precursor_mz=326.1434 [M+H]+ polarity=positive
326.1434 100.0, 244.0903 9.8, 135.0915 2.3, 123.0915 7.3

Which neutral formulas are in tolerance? C17H19N5S (0.0 ppm), C13H24FNO5S (+0.6 ppm), C16H21ClFN3O (+1.2 ppm), C15H21FN3O2P (+1.8 ppm), C9H23N7O2S2 (+2.0 ppm); 19 CHNOPSFCl formulas within 5 ppm. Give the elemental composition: C17H19N5S. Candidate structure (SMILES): Cc1nccn1CC1CN(c2ncnc3sc4c(c23)CCC4)C1. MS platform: Orbitrap ID-X. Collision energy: NCE 20.
